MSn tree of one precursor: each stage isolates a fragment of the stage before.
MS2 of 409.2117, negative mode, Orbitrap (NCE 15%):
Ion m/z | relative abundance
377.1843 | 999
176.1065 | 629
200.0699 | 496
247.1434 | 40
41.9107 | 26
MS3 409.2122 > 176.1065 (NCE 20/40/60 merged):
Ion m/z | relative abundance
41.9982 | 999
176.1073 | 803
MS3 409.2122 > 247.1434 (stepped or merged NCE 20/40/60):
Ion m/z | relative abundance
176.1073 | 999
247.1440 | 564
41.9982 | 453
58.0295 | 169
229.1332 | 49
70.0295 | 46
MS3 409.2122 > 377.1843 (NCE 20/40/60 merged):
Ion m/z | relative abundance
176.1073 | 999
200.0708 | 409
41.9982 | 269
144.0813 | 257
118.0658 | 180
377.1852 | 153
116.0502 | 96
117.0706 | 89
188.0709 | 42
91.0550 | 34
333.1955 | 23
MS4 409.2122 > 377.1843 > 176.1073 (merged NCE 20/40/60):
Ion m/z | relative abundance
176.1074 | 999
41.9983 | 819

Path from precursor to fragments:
C24H29N2O4- -(C10H10O2)-> C14H19N2O2-
C24H29N2O4- -(CH4O)-> C23H25N2O3- -(C12H11NO2)-> C11H14NO-
adduct	[M-H]-
formula	C24H30N2O4
smiles	COC(=O)C(Cc1ccccc1)NC(=O)CCNC(=O)c1ccc(C(C)(C)C)cc1
